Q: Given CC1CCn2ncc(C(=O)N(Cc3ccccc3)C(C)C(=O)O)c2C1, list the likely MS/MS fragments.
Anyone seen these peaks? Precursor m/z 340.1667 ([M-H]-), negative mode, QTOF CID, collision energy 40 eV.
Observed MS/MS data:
91.030 3 C5H3N2-
91.056 17 C7H7-
119.061 3 C7H7N2-
133.077 8 C8H9N2-
134.084 5
135.093 100 C8H11N2-
157.041 10 C9H5N2O-
160.076 3 C10H10NO-
163.088 11 C9H11N2O-
191.119 4 C11H15N2O-
195.057 14 C12H7N2O-
204.114 8 C11H14N3O-
227.119 3
267.138 4
268.146 18 C16H18N3O-
296.177 8 C18H22N3O-
